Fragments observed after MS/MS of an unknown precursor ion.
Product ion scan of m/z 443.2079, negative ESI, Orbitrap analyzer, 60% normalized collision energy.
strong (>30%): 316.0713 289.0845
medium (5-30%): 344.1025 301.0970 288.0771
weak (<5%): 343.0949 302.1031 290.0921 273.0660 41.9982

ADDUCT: [M-H]-
FORMULA: C26H28N4O3
SMILES: O(C)c1ccc2[nH]cc(C=C3C(=O)Nc4ccc(NC(=O)CCN5CCCCC5)cc43)c2c1
